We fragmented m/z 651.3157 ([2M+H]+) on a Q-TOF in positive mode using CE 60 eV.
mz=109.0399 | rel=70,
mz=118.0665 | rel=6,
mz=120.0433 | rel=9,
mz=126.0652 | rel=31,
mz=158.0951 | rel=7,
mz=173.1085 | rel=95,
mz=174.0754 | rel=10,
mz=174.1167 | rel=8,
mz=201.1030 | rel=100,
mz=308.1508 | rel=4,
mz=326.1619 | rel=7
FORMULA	C17H19N5O2
FRAGMENTS	326.1619 C17H20N5O2+; 201.1030 C12H13N2O+; 174.1167 C11H14N2+; 173.1085 C11H13N2+; 109.0399 C5H5N2O+
SMILES	Cn1cnc(C(=O)NC2CC(=O)N(C3CC3)C2c2cccnc2)c1
